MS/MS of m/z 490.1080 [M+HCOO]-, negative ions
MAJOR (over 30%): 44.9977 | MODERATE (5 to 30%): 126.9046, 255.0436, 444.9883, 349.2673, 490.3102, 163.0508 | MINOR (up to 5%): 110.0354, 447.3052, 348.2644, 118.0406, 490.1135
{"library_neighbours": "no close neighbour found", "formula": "C21H20FN3O5S", "precursor_ion": "C22H21FN3O7S-", "fragments": "255.0436 C10H11N2O4S-, 163.0508 C8H7N2O2-", "class": "Pyridinecarboxylic acids and derivatives", "smiles": "Cc1onc(-c2ccc(F)cc2)c1COc1ccc(C(=O)N2CCS(=O)(=O)CC2)cn1", "name": "Basmisanil", "instrument": "Orbitrap ID-X", "collision_energy": "merged NCE 15/20/60"}
